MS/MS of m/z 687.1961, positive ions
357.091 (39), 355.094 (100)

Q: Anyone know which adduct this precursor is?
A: [2M+Na]+
Q: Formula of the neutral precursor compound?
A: C16H17ClN4O2
Q: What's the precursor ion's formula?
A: C32H34Cl2N8NaO4+
Q: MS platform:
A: Bruker timsTOF Pro 2
Q: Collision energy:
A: stepped 20/40/60 eV
Q: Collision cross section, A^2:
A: 259.9
